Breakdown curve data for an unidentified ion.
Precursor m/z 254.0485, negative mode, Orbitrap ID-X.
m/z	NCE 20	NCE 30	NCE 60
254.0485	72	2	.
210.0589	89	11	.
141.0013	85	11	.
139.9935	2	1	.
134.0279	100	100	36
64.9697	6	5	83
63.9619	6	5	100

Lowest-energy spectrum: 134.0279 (C4H8NO2S-) on top. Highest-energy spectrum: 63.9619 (O2S-) on top.
Question: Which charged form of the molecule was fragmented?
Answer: [M-H]-
Question: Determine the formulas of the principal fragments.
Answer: 210.0589 C10H12NO2S-, 141.0013 C6H5O2S-, 134.0279 C4H8NO2S-, 64.9697 HO2S-, 63.9619 O2S-
Question: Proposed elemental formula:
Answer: C11H13NO4S
Question: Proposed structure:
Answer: O=C(O)c1cccc(S(=O)(=O)N2CCCC2)c1
